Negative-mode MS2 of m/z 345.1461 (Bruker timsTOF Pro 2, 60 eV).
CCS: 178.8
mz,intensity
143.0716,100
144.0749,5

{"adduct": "[M-H]-", "formula": "C18H22N2O5", "precursor_ion": "C18H21N2O5-", "smiles": "CC1(C(=O)OCCCn2c(=O)[nH]c3ccccc3c2=O)CCOCC1"}
